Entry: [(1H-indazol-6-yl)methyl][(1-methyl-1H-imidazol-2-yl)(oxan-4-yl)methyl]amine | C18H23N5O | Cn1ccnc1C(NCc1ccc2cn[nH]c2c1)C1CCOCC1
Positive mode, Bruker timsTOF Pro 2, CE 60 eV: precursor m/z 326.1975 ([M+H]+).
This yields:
strong (>30%): 149.108 [C9H13N2+] 131.061 [C8H7N2+] 83.061 [C4H7N2+] 147.092 [C9H11N2+] 133.077 [C8H9N2+] 95.061 [C5H7N2+] 134.084 [C8H10N2+] 96.069 [C5H8N2+]
medium (5-30%): 77.040 [C6H5+] 120.069 [C7H8N2+] 81.046 [C4H5N2+] 121.076 [C7H9N2+] 159.092 [C10H11N2+] 146.084 [C9H10N2+] 145.077 [C9H9N2+] 103.055
Collision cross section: 176.6
